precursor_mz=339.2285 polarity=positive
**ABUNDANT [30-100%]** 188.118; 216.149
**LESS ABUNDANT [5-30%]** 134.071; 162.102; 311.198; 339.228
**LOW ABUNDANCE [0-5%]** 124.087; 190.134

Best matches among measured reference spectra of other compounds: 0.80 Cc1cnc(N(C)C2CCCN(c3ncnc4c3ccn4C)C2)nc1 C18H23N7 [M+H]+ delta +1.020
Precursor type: [M+H]+
Mass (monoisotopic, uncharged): 338.2219
Candidate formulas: C18H30N2O4 (+2.0 ppm), C19H26N6 (-2.0 ppm), C21H29F3 (-2.7 ppm), C13H31ClN6O2 (+4.5 ppm); 11 CHNOPSFCl formulas within 5 ppm
Molecular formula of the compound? C19H26N6
Annotate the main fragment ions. 216.149 C13H18N3+; 188.118 C11H14N3+; 162.102 C9H12N3+
Total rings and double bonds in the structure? 10
Compound: N-[1-(6-cyclobutylpyrimidin-4-yl)piperidin-3-yl]-N,5-dimethylpyrimidin-2-amine
Please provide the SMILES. C1CCC1c1cc(N2CCCC(N(C)c3ncc(C)cn3)C2)ncn1
Instrument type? Orbitrap ID-X
CE: NCE 45%
